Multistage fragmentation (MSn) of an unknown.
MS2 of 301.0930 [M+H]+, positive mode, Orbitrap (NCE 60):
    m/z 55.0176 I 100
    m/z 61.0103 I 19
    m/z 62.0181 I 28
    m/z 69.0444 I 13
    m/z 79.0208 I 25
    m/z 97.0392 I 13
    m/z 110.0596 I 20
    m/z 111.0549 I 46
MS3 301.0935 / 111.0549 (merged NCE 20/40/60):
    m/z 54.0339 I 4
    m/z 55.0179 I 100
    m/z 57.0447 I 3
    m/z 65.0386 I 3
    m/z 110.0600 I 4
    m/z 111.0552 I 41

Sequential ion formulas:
C14H13N4O4+, minus C9H6N2O3 gives C5H7N2O+
Empirical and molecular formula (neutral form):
C14H12N4O4
Top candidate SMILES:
o1nc(C)nc1C1CN(C(=O)c2cc(-c3ccco3)on2)C1
